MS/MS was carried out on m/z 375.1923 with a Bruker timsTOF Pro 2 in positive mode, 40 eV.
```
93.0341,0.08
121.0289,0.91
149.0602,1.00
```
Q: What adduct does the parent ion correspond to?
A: [M+H]+
Q: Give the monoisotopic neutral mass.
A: 374.1842
Q: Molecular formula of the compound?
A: C20H26N2O5
Q: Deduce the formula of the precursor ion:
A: C20H27N2O5+
Q: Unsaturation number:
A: 9
Q: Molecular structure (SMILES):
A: CCOc1ccc(C(=O)N2CCC(NC(=O)C3(C(=O)O)CCC3)CC2)cc1
Q: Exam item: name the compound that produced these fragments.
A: 1-{[1-(4-ethoxybenzoyl)piperidin-4-yl]carbamoyl}cyclobutane-1-carboxylic acid
